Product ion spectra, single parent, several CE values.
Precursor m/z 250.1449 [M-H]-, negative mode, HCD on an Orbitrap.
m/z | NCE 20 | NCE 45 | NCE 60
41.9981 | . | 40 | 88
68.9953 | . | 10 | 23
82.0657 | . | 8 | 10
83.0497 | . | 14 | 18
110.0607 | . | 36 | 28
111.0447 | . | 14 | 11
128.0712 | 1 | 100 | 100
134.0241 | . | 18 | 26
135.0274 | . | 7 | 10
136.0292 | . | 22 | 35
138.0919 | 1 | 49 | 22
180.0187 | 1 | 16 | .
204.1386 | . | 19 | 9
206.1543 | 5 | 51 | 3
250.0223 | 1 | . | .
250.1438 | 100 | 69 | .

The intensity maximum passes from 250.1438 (C14H20NO3-) at low energy to 128.0712 (C6H10NO2-) at high energy.
Question: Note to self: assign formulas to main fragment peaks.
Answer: 206.1543 C13H20NO-; 204.1386 C13H18NO-; 138.0919 C8H12NO-; 134.0241 C7H4NO2-; 128.0712 C6H10NO2-; 111.0447 C6H7O2-; 110.0607 C6H8NO-; 83.0497 C5H7O-
Question: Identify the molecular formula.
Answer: C14H21NO3
Question: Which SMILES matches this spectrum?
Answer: C(=O)(NC1(C(=O)O)CCCC1)C1CC12CCCC2
